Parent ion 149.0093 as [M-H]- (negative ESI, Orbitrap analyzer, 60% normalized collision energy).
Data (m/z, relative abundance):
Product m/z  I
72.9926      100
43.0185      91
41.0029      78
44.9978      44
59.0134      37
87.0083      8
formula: C4H6O6
smiles: O=C(O)C(O)C(O)C(=O)O
name: Tartaric acid
